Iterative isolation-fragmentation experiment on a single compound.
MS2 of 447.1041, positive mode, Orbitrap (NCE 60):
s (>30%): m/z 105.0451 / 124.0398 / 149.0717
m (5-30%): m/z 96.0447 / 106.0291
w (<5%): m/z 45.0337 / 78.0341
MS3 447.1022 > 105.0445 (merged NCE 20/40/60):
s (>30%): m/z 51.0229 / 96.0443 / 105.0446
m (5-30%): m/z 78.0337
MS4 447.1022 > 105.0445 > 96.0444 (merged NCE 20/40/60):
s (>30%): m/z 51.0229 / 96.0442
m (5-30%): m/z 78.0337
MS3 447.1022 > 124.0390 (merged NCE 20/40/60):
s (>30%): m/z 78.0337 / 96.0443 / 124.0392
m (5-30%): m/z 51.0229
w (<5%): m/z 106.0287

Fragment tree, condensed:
C20H24BrN4O3+ -(C14H19BrN2O3)-> C6H5N2+
C20H24BrN4O3+ -(C14H18BrN3O)-> C6H6NO2+
Fragmented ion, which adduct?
[M+H]+
Give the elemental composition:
C20H23BrN4O3
SMILES:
O=C(NCCN1CCN(C(=O)COc2ccc(Br)cc2)CC1)c1ccccn1
